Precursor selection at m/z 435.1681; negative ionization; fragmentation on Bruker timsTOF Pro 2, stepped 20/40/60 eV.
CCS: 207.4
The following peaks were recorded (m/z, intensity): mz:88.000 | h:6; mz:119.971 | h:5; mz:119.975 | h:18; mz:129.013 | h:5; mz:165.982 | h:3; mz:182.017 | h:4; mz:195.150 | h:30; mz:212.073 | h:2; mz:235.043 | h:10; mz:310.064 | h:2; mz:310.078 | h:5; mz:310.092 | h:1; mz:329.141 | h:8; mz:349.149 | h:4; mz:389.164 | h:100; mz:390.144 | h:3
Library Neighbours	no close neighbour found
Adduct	[M+HCOO]-
Candidate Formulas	C17H25F3N4OS (-0.6 ppm), C12H31N4O6PS (-0.8 ppm), C20H27N2O4P (-2.4 ppm); 110 CHNOPSFCl formulas within 10 ppm
Formula	C17H25F3N4OS
Fragments	389.164 C17H24F3N4OS-, 195.150 C11H19N2O-
Groups	amide; tertiary amine; piperazine; thiazole; trifluoromethyl
Smiles	C1CC(C)CCC1NC(=O)CN1CCN(c2ncc(C(F)(F)F)s2)CC1
